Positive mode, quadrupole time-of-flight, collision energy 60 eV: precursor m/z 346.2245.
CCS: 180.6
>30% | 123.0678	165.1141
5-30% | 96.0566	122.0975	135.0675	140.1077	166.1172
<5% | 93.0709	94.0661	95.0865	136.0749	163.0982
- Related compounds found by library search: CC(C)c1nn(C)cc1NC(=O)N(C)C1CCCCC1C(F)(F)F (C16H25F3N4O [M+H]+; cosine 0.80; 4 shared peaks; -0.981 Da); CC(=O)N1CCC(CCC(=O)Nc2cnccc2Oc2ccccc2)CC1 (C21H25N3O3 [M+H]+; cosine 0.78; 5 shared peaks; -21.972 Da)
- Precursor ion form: [M+H]+
- MONOISOTOPIC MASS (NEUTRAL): 345.2165
- Molecular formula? C18H27N5O2
- Can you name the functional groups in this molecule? amide; piperidine; pyrrolidine; pyrimidine
- Assigned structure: N1(c2ncncc2NC(=O)CCC2CCN(C(C)=O)CC2)CCCC1
